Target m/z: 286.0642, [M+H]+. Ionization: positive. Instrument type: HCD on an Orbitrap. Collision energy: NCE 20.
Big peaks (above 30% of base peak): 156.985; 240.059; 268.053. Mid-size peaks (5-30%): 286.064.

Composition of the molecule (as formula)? C13H13ClFNO3
Parent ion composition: C13H14ClFNO3+
Which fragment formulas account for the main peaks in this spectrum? 268.053 C13H12ClFNO2+; 240.059 C12H12ClFNO+; 156.985 C7H3ClFO+
Sum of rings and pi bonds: 7
Deduced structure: O=C(O)C1CCCN(C(=O)c2cc(Cl)ccc2F)C1
